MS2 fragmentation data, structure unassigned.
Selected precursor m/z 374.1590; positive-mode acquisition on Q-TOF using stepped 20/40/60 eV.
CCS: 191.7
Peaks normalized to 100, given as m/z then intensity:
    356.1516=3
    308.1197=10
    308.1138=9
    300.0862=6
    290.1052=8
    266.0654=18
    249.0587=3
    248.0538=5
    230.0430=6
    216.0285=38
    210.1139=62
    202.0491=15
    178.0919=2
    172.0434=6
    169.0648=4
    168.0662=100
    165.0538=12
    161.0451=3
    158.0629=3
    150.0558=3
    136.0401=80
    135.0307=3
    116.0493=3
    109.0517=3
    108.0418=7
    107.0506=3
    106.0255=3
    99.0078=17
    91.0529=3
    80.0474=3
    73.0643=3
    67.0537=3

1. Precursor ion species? [M+H]+
2. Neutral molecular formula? C20H23NO6
3. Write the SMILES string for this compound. COC(=O)c1ccc(OC(C)C)c(NC(=O)C2C3C=CC(C3)C2C(=O)O)c1
